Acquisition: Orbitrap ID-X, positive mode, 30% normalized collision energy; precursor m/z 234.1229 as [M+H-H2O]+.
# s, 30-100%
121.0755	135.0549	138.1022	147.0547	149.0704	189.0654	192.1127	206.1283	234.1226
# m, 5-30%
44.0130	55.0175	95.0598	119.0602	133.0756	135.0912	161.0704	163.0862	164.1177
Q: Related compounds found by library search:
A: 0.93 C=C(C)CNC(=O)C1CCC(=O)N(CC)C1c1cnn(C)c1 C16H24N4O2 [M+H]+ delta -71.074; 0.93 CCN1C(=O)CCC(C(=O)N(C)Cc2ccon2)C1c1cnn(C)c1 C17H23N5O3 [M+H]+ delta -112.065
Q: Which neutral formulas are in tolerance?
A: C7H18ClN7O (+0.2 ppm), C10H19F2N3S (-2.3 ppm), C12H17N3O3 (-3.2 ppm), C12H20ClF2N (+3.8 ppm)
Q: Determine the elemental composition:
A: C12H17N3O3
Q: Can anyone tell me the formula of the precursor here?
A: C12H16N3O2+
Q: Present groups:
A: carboxylic acid; lactam; pyrazole
Q: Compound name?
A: 1-ethyl-2-(1-methyl-1H-pyrazol-4-yl)-6-oxopiperidine-3-carboxylic acid
Q: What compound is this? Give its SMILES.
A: c1c(C2C(C(=O)O)CCC(=O)N2CC)cnn1C
